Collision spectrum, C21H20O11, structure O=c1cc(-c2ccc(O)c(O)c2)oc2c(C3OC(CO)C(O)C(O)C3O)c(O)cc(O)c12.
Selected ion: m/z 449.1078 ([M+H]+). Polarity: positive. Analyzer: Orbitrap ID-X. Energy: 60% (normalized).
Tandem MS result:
**Intense (above 30% of base peak)** 165.019 299.056 [C16H11O6+] 300.063 [C16H12O6+] 329.066 [C17H13O7+]
**Moderate (5-30%)** 135.044 [C8H7O2+] 137.023 149.024 [C8H5O3+] 161.024 [C9H5O3+] 163.039 [C9H7O3+] 167.034 183.029 283.060 [C16H11O5+] 286.048 [C15H10O6+] 287.056 [C15H11O6+] 297.077 [C17H13O5+] 311.055 [C17H11O6+] 313.071 [C17H13O6+] 325.071 [C18H13O6+] 337.071 [C19H13O6+] 339.087
